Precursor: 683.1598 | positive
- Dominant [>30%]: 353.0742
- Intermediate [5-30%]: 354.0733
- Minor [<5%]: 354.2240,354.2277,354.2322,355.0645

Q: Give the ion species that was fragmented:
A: [2M+Na]+
Q: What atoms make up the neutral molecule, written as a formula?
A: C14H16F2N2O3S
Q: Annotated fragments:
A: 353.0742 C14H16F2N2NaO3S+
Q: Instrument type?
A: Bruker timsTOF Pro 2
Q: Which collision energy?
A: 60 eV
Q: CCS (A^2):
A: 247.6
